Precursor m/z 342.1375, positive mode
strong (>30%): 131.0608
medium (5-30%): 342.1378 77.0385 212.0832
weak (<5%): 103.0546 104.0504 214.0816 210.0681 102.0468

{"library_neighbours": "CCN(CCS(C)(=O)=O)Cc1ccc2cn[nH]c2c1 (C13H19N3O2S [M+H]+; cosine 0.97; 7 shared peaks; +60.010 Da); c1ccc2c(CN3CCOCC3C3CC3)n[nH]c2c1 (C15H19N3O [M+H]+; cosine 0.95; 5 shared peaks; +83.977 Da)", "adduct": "[M+H]+", "formula": "C19H20ClN3O", "diagnostic_ions": "77.0385 = phenyl", "groups": "alcohol, tertiary amine, benzene ring, pyrrolidine, pyrazole, aryl chloride", "smiles": "OCC1CN(Cc2ccc3cn[nH]c3c2)CC1c1ccc(Cl)cc1", "name": "[(3S,4R)-4-(4-chlorophenyl)-1-[(1H-indazol-6-yl)methyl]pyrrolidin-3-yl]methanol", "instrument": "Bruker timsTOF Pro 2", "collision_energy": "20/40/60 eV combined", "ccs": "187.0"}
